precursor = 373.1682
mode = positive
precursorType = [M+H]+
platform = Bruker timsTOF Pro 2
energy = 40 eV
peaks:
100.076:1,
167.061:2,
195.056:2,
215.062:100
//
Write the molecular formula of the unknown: C19H21FN4O3. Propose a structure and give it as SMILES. C1CN(C(=O)c2cccnc2Nc2ccccc2F)CC(CNC(C)=O)O1. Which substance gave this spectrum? N-[(4-{2-[(2-fluorophenyl)amino]pyridine-3-carbonyl}morpholin-2-yl)methyl]acetamide.
